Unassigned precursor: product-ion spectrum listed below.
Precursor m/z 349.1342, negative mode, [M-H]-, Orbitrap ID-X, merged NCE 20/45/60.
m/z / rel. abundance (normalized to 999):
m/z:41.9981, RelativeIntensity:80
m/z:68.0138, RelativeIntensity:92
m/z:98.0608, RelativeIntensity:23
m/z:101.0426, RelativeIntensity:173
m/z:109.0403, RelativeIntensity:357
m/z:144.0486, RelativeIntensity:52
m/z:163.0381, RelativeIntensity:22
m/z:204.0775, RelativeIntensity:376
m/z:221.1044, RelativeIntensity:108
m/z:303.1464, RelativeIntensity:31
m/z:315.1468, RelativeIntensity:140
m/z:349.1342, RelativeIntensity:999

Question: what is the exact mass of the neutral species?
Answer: 350.1413
Question: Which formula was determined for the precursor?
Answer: C16H21N4O3S-
Question: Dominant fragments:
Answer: 315.1468 C16H19N4O3-; 221.1044 C10H13N4O2-; 204.0775 C10H10N3O2-; 109.0403 C5H5N2O-; 101.0426 C5H9S-
Question: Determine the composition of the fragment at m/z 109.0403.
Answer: C5H5N2O-
Question: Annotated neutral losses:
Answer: H2S (hydrogen sulfide) to 315.1468
Question: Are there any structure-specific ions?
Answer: 41.9981 = cyanate
Question: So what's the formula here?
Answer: C16H22N4O3S
Question: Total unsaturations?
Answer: 8
Question: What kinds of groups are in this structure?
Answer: amide; thioether; pyrrolidine; pyrimidine
Question: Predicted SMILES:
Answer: C1SCCCC1C(=O)NC1CCN(C(=O)c2cc(=O)[nH]c(C)n2)C1
